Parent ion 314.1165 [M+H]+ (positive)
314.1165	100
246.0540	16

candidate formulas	C11H21FNO6P (+0.5 ppm), C16H16ClN5 (-0.6 ppm), C8H20ClN7O2S (+1.4 ppm), C14H20NO5P (+4.2 ppm); 22 CHNOPSFCl formulas within 5 ppm
formula	C16H16ClN5
precursor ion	C16H17ClN5+
groups	benzene ring; pyrazole; pyrimidine; aryl chloride
smiles	Clc1ccccc1-n1ncc2c(NC3CCCC3)ncnc21
instrument	Orbitrap ID-X
collision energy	NCE 20%
